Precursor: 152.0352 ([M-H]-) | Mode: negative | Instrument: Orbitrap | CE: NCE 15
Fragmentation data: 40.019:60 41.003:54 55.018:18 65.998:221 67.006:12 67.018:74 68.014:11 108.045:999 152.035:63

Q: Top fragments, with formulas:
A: 108.045 C6H6NO-; 65.998 C3NO-; 40.019 C2H2N-
Q: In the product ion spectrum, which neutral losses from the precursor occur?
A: CO2 (carbon dioxide) to 108.045
Q: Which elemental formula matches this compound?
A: C7H7NO3
Q: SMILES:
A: O=C(O)c1cnoc1C1CC1
